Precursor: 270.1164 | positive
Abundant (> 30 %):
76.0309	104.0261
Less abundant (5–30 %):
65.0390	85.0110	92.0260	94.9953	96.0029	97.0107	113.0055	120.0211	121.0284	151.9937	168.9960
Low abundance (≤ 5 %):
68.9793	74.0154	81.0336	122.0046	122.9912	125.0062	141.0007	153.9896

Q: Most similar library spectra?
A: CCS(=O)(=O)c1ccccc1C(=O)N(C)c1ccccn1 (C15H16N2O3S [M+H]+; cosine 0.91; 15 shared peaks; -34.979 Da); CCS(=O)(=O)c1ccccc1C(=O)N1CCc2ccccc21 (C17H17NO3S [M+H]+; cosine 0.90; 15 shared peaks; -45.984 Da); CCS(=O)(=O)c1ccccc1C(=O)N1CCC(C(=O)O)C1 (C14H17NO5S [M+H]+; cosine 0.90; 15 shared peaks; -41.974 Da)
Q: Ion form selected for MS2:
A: [M+H]+
Q: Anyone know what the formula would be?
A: C13H19NO3S
Q: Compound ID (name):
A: N-(butan-2-yl)-2-(ethanesulfonyl)benzamide
Q: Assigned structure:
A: CCC(C)NC(=O)c1ccccc1S(=O)(=O)CC
Q: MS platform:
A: Bruker timsTOF Pro 2
Q: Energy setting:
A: 60 eV
Q: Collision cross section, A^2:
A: 156.1
